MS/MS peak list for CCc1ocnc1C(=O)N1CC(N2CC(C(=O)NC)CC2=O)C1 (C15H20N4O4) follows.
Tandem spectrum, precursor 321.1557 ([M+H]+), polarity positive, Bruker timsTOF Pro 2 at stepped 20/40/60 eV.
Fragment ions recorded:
strong (>30%): 124.040 321.156
medium (5-30%): 179.082 126.055 181.098 155.082 199.108 153.066
